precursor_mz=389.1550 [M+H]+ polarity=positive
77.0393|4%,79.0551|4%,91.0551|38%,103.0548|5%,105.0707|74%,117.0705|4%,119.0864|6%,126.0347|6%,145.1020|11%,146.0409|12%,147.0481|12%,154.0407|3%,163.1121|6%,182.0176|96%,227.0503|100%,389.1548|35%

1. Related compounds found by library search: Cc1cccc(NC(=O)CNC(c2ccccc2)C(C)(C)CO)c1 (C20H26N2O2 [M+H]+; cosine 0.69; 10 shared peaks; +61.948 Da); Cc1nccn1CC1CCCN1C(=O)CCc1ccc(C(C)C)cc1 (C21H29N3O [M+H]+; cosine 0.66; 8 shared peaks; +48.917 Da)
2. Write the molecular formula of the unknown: C20H22ClFN4O
3. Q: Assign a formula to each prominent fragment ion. 227.0503 C9H9ClFN4+, 163.1121 C11H15O+
4. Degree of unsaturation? 11
5. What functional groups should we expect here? alcohol, secondary amine, benzene ring, aryl fluoride, aryl chloride
6. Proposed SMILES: CC(C)(CO)C(NCc1cn(-c2ccc(F)c(Cl)c2)nn1)c1ccccc1
7. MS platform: Bruker timsTOF Pro 2
8. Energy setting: 20/40/60 eV combined
9. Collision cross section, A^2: 198.3
